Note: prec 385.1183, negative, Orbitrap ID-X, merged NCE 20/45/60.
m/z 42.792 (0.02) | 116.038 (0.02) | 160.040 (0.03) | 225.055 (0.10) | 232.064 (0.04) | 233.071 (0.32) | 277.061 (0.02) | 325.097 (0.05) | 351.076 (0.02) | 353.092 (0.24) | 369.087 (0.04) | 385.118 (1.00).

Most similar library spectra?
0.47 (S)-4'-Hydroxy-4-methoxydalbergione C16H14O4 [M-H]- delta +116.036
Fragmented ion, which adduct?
[M-H]-
Chemical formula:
C23H18N2O4
Formula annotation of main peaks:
353.092 C22H13N2O3-, 325.097 C21H13N2O2-, 233.071 C15H9N2O-
What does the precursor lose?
CH4O (methanol) to 353.092
DBE:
16
Propose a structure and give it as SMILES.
COc1ccccc1-n1c(C=Cc2ccc(O)c(O)c2)nc2ccccc2c1=O
